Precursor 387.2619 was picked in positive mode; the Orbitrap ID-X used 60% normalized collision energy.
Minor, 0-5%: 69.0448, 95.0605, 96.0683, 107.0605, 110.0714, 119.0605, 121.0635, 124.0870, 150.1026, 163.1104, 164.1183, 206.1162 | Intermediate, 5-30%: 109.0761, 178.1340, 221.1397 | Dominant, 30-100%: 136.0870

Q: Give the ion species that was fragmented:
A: [M+H]+
Q: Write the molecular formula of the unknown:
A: C19H30N8O
Q: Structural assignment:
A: Cc1cc(N2CCCC(NC(=O)N(C)Cc3cnc(N(C)C)nc3)C2)n(C)n1
